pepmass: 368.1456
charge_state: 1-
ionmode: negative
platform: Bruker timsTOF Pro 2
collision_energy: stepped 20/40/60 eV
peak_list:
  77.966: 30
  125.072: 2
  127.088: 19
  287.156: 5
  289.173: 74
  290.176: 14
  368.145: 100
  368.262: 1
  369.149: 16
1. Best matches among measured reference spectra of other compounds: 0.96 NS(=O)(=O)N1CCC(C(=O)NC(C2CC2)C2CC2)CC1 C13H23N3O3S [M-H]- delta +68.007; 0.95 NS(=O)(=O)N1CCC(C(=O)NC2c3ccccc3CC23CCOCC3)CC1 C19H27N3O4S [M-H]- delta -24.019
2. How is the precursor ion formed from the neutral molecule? [M-H]-
3. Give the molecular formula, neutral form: C17H24FN3O3S
4. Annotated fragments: 289.173 C17H22FN2O-, 127.088 C6H11N2O-, 77.966 NO2S-
5. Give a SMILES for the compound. NS(=O)(=O)N1CCC(C(=O)NC2CCC(c3ccc(F)cc3)C2)CC1
